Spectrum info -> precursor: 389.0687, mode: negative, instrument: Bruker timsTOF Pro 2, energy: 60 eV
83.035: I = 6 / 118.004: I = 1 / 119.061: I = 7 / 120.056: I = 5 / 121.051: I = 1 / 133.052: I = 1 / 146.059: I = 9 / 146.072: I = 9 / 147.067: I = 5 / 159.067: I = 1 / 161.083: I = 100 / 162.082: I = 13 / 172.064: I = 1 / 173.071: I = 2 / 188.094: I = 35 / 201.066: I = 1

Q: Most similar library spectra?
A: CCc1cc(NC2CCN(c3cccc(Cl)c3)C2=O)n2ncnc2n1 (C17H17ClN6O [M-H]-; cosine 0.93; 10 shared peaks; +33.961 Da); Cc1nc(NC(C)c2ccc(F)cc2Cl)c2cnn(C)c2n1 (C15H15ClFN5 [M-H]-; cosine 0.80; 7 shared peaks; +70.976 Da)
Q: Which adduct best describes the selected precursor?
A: [M-H]-
Q: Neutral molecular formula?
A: C17H16Cl2N6O
Q: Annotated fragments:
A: 188.094 C9H10N5-, 161.083 C8H9N4-, 146.059 C9H8NO-
Q: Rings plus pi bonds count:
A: 12
Q: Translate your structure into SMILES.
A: c1cc(Cl)c(Cl)cc1N1CCC(Nc2cc(CC)nc3ncnn23)C1=O
